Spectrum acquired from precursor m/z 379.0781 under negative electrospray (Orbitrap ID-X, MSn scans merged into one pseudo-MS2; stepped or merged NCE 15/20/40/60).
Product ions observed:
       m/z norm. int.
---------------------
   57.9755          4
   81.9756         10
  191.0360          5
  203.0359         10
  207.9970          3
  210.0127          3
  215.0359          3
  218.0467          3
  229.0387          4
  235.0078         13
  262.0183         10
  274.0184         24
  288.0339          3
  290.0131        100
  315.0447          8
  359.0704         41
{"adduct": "[M-H]-", "formula": "C18H13FN6OS", "class": "Thiophenes / Aminothiophenes", "groups": "nitrile, benzene ring, morpholine, thiophene, aryl fluoride", "smiles": "N#Cc1ccc(-c2c(-c3ncn[nH]3)sc(N3CCOCC3)c2C#N)c(F)c1"}
